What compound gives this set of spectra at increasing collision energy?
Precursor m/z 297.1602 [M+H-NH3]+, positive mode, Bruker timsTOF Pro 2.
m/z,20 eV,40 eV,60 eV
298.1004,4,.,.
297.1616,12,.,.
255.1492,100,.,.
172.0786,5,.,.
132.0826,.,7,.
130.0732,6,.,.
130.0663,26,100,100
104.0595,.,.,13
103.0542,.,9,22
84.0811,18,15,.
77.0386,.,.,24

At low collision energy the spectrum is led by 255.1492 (C16H19N2O+); at high energy, 130.0663 (C9H8N+) takes over.
Fragments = 255.1492 C16H19N2O+, 130.0663 C9H8N+, 84.0811 C5H10N+, 77.0386 C6H5+
Formula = C18H23N3O2
Smiles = c1cccc2ccn(CCC(=O)N3CCCCC3CC(N)=O)c12
